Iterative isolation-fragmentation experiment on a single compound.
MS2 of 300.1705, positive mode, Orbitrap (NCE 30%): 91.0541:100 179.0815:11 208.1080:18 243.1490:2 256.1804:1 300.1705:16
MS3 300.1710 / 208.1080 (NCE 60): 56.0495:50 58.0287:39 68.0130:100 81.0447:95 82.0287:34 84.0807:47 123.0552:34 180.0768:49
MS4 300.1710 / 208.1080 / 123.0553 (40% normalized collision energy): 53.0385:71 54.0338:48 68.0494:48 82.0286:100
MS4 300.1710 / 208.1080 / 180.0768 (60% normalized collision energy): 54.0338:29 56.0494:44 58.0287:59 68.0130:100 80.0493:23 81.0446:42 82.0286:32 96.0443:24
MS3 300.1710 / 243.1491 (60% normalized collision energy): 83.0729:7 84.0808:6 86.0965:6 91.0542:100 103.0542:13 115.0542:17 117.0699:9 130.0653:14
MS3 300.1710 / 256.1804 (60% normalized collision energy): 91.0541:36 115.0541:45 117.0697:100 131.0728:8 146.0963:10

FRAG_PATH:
C17H22N3O2+, minus C7H8 gives C10H14N3O2+, minus C4H7NO gives C6H7N2O+
C17H22N3O2+, minus C7H8 gives C10H14N3O2+, minus C2H4 gives C8H10N3O2+
C17H22N3O2+, minus C2H3NO gives C15H19N2O+
C17H22N3O2+, minus CO2 gives C16H22N3+
Adduct: [M+H]+
Formula: C17H21N3O2
Smiles: Cn1c(=O)cc(N2CCCCC2)n(Cc2ccccc2)c1=O
